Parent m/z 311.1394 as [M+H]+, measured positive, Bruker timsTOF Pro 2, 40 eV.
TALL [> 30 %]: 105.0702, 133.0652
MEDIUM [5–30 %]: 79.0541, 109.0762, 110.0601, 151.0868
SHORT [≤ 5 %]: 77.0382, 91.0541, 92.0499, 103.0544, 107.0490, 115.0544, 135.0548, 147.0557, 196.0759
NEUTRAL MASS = 310.1317
PRECURSOR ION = C18H19N2O3+
FRAGMENTS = 151.0868 C8H11N2O+; 133.0652 C9H9O+; 109.0762 C6H9N2+; 105.0702 C8H9+; 103.0544 C8H7+; 92.0499 C6H6N+; 79.0541 C6H7+; 77.0382 C6H5+
DIAGNOSTIC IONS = 77.0382 = phenyl
FORMULA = C18H18N2O3
RDBE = 11
GROUPS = amide; benzene ring
NAME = N-(3-acetamidophenyl)-3,4-dihydro-2H-1-benzopyran-4-carboxamide
SMILES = c1ccc(NC(=O)C2CCOc3ccccc32)cc1NC(C)=O
